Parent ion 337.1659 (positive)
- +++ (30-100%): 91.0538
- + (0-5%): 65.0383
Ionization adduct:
[M+H]+
Candidate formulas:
C19H20N4O2 (0.0 ppm), C8H23ClF2N8O2 (-4.3 ppm), C16H26F2O3S (+4.6 ppm), C17H25N2O3P (-4.9 ppm); 23 CHNOPSFCl formulas within 5 ppm
Which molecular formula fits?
C19H20N4O2
Assigned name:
N-(1-benzyl-1H-pyrazol-3-yl)-4H,5H,6H,7H,8H-cyclohepta[d][1,2]oxazole-3-carboxamide
Which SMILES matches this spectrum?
o1nc(C(=O)Nc2ccn(Cc3ccccc3)n2)c2c1CCCCC2
Which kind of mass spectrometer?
Orbitrap ID-X
Collision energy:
NCE 60%
